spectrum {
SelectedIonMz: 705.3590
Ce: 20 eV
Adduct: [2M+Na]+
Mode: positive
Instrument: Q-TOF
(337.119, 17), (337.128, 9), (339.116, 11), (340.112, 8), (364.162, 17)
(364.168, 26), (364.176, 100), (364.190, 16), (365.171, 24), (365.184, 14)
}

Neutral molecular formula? C18H23N5O2
Ion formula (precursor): C36H46N10NaO4+
Rings/DBs: 10
